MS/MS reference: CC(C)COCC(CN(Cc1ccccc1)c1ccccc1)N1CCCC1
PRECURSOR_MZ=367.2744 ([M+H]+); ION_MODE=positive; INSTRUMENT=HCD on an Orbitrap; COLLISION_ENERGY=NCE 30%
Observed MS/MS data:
INTENSE (30-100%): m/z 84.0806 184.1695
MODERATE (5-30%): m/z 91.0541 196.1119
FAINT (0-5%): m/z 110.0963
